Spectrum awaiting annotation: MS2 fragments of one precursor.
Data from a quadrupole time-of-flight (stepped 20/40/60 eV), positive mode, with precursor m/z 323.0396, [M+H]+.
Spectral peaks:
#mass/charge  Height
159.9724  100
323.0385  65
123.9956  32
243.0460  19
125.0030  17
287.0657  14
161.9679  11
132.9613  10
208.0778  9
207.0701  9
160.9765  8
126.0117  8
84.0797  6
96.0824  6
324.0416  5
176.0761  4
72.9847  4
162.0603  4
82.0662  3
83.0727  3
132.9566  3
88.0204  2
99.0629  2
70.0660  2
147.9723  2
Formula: C12H16Cl2N2O2S
Smiles: CS(=O)(=O)C1CCCN(Cc2cncc(Cl)c2Cl)C1
Name: 3,4-dichloro-5-[(3-methanesulfonylpiperidin-1-yl)methyl]pyridine
